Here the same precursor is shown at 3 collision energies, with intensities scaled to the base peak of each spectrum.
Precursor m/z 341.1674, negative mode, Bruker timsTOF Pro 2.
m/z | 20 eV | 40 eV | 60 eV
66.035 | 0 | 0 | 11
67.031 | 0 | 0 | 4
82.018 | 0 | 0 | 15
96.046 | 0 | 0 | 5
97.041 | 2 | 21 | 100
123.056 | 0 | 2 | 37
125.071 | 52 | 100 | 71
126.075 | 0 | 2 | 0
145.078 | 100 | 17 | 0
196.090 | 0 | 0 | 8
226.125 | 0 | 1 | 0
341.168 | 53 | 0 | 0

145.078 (C6H10FN2O-) rules the low-energy spectrum, and 97.041 (C4H5N2O-) rules the high-energy one.
Adduct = [M-H]-
Fragments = 145.078 C6H10FN2O-, 125.071 C6H9N2O-, 123.056 C6H7N2O-, 97.041 C4H5N2O-, 82.018 C3H2N2O-, 66.035 C4H4N-
Formula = C20H23FN2O2
Smiles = CN(Cc1ccccc1OCc1ccccc1)C(=O)C1CC(F)CN1
